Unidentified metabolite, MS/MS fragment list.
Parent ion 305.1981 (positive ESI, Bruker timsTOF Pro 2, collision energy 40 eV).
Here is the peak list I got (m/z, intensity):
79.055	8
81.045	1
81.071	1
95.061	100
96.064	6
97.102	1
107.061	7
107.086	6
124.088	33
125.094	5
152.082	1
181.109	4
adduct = [M+H]+
neutral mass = 304.1899
formula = C16H24N4O2
smiles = O=C(CCC1CCCC1)NCC(=O)N1CC(c2ncc[nH]2)C1
name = 3-cyclopentyl-N-{2-[3-(1H-imidazol-2-yl)azetidin-1-yl]-2-oxoethyl}propanamide
